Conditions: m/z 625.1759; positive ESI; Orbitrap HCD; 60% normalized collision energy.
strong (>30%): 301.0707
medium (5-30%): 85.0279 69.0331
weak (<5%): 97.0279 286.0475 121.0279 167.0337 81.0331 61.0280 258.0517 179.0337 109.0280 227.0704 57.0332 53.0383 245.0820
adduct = [M+H]+
formula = C28H32O16
smiles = COc1cc(O)c2c(=O)c(OC3OC(CO)C(O)C(O)C3O)c(-c3ccc(OC4OC(CO)C(O)C(O)C4O)cc3)oc2c1
name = Complanatuside
